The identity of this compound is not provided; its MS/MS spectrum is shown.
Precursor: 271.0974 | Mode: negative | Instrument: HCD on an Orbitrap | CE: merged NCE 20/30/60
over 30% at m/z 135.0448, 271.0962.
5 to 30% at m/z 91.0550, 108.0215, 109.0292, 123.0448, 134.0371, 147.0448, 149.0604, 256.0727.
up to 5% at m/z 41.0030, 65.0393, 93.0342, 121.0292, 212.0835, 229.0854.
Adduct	[M-H]-
Formula	C16H16O4
Class	Isoflavonoids / O-methylated isoflavonoids
Np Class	Shikimates and Phenylpropanoids; Isoflavonoids; Isoflavanones
Smiles	COc1ccc(C2COc3cc(O)ccc3C2)c(O)c1
Name	(-)-Vestitol
Main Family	Fabaceae
